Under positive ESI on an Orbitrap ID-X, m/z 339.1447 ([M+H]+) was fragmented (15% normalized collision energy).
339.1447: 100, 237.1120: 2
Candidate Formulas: C15H22ClF3N2O (+0.4 ppm), C18H18N4O3 (-1.4 ppm), C17H26Cl2F2 (-1.6 ppm), C15H19FN4O4 (-4.8 ppm), C8H19ClF4N8 (+5.0 ppm); 29 CHNOPSFCl formulas within 5 ppm
Formula: C18H18N4O3
Smiles: c1cc(C(=O)Nc2cc(OC)cc(OC)c2)nn2cc(C3CC3)nc12
